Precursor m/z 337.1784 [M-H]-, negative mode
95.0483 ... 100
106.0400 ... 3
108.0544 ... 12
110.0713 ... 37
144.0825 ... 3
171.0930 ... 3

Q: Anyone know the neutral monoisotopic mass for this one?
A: 338.1855
Q: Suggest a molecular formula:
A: C18H22N6O
Q: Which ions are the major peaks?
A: 110.0713 C5H8N3-, 106.0400 C5H4N3-
Q: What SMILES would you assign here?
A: Cc1ccc(-n2nc(NCC(=O)Nc3cc(C)nn3C)cc2C)cc1
Q: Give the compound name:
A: N-(1,3-dimethyl-1H-pyrazol-5-yl)-2-{[5-methyl-1-(4-methylphenyl)-1H-pyrazol-3-yl]amino}acetamide
Q: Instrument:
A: Bruker timsTOF Pro 2
Q: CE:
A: 60 eV
Q: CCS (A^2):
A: 201.0
